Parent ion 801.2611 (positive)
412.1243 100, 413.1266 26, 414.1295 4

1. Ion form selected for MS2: [2M+Na]+
2. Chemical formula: C20H18F3N3O2
3. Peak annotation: 412.1243 C20H18F3N3NaO2+
4. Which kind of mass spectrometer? Bruker timsTOF Pro 2
5. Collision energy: 40 eV
6. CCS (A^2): 285.4
